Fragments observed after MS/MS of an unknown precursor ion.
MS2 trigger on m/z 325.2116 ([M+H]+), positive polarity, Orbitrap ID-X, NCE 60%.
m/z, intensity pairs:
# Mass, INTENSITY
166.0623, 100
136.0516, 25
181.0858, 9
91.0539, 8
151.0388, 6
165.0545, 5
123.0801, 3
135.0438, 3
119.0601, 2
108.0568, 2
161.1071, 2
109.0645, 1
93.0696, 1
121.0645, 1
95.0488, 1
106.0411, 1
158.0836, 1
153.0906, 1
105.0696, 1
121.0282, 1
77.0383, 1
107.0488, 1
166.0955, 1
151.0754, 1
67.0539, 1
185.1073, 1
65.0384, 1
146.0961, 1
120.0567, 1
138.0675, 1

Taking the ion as [M+H]+, the neutral mass is 325.2116 - 1.0073 = 324.2043 Da.
Candidates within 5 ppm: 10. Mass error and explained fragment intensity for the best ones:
C15H30F2N2OS -1.1 ppm, 66%
C11H29N6O3P +1.4 ppm, 56%
C17H28N2O4 -1.8 ppm, 99%
C10H25FN8O3 +3.0 ppm, 71%
Note: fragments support C17H28N2O4 best. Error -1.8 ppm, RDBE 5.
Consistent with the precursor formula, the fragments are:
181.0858 C10H13O3+, loss of C7H16N2O
166.0623 C9H10O3+, loss of C8H19N2O
165.0545 C9H9O3+, loss of C8H20N2O
151.0388 C8H7O3+, loss of C9H22N2O
136.0516 C8H8O2+, loss of C9H21N2O2
123.0801 C8H11O+, loss of C9H18N2O3
91.0539 C7H7+, loss of C10H22N2O4; benzyl/tropylium
Structural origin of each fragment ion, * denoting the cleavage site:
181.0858 *Cc1ccc(OC)c(OC)c1OC
166.0623 *c1ccc(OC)c(OC)c1OC
165.0545 *c1ccc(OC)c(OC)c1OC
Best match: COc1ccc(CNCCCN2CCOCC2)c(OC)c1OC [C17H28N2O4]
